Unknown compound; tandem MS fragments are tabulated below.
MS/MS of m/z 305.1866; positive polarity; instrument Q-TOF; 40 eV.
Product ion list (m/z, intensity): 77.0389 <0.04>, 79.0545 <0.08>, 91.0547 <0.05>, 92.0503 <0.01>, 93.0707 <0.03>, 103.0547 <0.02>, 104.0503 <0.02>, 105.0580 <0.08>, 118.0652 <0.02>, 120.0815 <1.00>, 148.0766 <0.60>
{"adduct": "[M+H]+", "formula": "C17H24N2O3", "smiles": "CN(C)c1cccc(C(=O)N2CCOC(C3CCCO3)C2)c1"}
